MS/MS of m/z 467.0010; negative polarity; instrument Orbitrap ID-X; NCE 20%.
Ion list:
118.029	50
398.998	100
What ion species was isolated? [M+Cl]-. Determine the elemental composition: C19H17BrN2O5. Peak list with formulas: 398.998 C18H12BrN2O4-. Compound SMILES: COC(=O)N1CCc2ccc(Br)cc2C1C(=O)Nc1ccc2c(c1)OCO2.
